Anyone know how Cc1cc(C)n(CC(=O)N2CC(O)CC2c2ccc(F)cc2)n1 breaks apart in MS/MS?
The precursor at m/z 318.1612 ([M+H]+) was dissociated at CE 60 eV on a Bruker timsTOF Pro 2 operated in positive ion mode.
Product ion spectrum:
    68.050/15
    77.039/3
    79.055/14
    80.050/8
    81.070/2
    82.066/12
    92.050/3
    97.076/6
    109.045/14
    109.077/100
    115.055/3
    127.055/3
    133.045/7
    146.053/8
    159.061/6
    161.064/2
Collision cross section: 172.1
